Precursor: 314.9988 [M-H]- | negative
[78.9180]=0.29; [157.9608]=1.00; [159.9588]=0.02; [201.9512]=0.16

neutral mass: 316.0059
formula: C11H13BrN2O4
diagnostic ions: 78.9180 = bromide
smiles: Brc1cc(C(=O)N2CCOCC2C(=O)O)n(C)c1
instrument: Bruker timsTOF Pro 2
collision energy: 40 eV
ccs: 162.4
